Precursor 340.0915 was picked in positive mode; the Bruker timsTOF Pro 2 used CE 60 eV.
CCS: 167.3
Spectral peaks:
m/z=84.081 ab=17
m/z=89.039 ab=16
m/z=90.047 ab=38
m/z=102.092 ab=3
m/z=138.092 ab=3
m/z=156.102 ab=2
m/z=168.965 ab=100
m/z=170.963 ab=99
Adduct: [M+H]+
Formula: C16H22BrNO2
Smiles: CCC(Cc1cccc(Br)c1)C(=O)N1CCC(O)CC1
